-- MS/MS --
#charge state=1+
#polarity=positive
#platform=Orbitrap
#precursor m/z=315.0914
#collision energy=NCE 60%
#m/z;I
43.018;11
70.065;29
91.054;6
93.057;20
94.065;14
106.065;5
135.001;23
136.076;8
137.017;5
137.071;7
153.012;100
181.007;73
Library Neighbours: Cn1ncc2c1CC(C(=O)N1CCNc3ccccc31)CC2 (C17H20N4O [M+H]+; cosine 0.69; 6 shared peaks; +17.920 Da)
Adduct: [M+H]+
Neutral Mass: 314.0837
Formula: C15H14N4O2S
Precursor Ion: C15H15N4O2S+
Rdbe: 11
Smiles: Cc1cc(C2CCCN2C(=O)c2nc3cccnc3s2)no1
